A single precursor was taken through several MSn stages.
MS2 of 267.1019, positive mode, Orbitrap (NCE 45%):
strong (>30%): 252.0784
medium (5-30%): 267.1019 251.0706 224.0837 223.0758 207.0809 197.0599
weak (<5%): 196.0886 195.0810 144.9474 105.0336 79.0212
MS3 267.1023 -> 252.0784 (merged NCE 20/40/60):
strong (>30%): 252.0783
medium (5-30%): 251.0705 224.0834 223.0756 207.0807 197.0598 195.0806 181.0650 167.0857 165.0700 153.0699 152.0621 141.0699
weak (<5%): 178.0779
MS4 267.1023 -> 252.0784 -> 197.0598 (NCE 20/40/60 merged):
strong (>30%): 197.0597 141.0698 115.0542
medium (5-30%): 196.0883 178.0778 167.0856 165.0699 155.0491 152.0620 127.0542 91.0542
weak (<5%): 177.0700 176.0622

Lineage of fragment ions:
C17H15O3+ -(CH3)-> C16H12O3+
{"adduct": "[M]+", "formula": "C17H15O3+", "np_class": "Shikimates and Phenylpropanoids > Flavonoids", "smiles": "COc1c(C)c(O)cc2[o+]c(-c3ccccc3)ccc12", "name": "Dracorhodin", "reported_from": "Calamus draco"}
